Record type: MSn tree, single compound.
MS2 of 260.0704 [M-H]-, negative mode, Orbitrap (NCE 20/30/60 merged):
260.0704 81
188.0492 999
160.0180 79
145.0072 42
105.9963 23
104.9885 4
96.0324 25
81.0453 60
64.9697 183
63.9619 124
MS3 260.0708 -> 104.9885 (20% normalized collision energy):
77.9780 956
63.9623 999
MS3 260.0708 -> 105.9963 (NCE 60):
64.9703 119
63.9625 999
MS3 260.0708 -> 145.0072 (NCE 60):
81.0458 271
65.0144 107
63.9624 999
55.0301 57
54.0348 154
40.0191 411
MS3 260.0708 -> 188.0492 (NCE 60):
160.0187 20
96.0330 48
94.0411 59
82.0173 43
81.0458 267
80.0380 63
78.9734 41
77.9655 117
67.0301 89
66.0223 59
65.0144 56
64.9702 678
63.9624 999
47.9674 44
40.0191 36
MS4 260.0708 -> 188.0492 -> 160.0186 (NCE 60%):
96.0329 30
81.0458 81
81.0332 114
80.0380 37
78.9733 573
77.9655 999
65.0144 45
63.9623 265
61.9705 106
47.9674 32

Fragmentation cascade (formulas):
C9H14N3O4S- -(C7H11N2O2)-> C2H3NO2S-
C9H14N3O4S- -(C7H10N2O2)-> C2H4NO2S-
C9H14N3O4S- -(C5H9NO2)-> C4H5N2O2S-
C9H14N3O4S- -(C3H4O2)-> C6H10N3O2S- -(C2H4)-> C4H6N3O2S-
Q: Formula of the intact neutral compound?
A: C9H15N3O4S
Q: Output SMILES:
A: CCN(CCC(=O)O)S(=O)(=O)c1cn(C)cn1
